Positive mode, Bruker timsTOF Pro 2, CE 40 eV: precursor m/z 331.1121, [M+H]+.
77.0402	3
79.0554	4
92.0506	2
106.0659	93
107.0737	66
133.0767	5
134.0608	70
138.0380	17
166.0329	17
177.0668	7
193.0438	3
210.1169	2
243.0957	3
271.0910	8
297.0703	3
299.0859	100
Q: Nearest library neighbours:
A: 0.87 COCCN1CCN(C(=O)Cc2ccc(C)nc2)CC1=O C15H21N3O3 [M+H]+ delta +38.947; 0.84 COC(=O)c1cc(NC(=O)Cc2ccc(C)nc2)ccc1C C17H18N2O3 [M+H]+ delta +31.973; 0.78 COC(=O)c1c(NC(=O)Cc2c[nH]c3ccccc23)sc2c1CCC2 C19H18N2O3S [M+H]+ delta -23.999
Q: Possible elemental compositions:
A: C13H17F2N4O2P (-2.7 ppm), C17H18N2O3S (+3.1 ppm), C16H20ClFO4 (+4.3 ppm), C22H18OS (-9.1 ppm); 73 CHNOPSFCl formulas within 10 ppm
Q: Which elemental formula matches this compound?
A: C17H18N2O3S
Q: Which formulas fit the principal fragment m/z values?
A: 299.0859 C16H15N2O2S+; 271.0910 C15H15N2OS+; 166.0329 C8H8NOS+; 138.0380 C7H8NS+; 134.0608 C8H8NO+; 133.0767 C8H9N2+; 107.0737 C7H9N+; 106.0659 C7H8N+
Q: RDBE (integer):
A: 10
Q: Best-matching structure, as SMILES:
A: COC(=O)c1c(C2CC2)csc1NC(=O)Cc1ccc(C)nc1
